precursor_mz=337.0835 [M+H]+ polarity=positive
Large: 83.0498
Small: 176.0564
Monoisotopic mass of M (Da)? 336.0755
Possible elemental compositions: C11H10ClFN10 (-0.1 ppm), C13H15F3N2O3S (+2.0 ppm), C10H13F5N2O5 (+5.2 ppm), C10H16N4O7S (+6.7 ppm); 105 CHNOPSFCl formulas within 10 ppm
Molecular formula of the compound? C13H15F3N2O3S
What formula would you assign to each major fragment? 83.0498 C5H7O+
Identify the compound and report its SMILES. CC1CC1C(=O)Nc1cc(C(F)(F)F)ccc1NS(C)(=O)=O
Annotated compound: N-[2-methanesulfonamido-5-(trifluoromethyl)phenyl]-2-methylcyclopropane-1-carboxamide
Instrument: Bruker timsTOF Pro 2
CE: stepped 20/40/60 eV
CCS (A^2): 171.5
